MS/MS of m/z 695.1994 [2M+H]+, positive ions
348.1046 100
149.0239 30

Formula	C18H15F2NO4
Name	1-(1,3-dioxaindane-5-carbonyl)-5-(3,4-difluorophenyl)pyrrolidin-3-ol
Smiles	O=C(c1ccc2c(c1)OCO2)N1CC(O)CC1c1ccc(F)c(F)c1
Instrument	Bruker timsTOF Pro 2
Collision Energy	20/40/60 eV combined
Ccs	243.6
